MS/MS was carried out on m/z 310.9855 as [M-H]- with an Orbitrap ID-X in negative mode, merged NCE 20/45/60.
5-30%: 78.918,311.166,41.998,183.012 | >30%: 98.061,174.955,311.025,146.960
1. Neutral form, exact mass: 311.9932
2. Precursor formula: C12H12BrN2OS-
3. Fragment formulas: 98.061 C5H8NO-; 78.918 Br-; 41.998 CNO-
4. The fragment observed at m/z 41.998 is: CNO-
5. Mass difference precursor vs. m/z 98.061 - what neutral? C7H4BrNS
6. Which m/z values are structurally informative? 78.918 = bromide; 41.998 = cyanate
7. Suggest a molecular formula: C12H13BrN2OS
8. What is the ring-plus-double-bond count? 7
9. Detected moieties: amide, aniline nitrogen, benzene ring, aryl bromide
10. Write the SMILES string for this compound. O=C(NC(=S)Nc1ccccc1Br)C1CCC1
